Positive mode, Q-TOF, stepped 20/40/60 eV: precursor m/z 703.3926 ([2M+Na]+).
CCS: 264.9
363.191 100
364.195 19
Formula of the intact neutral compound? C18H24N6O.
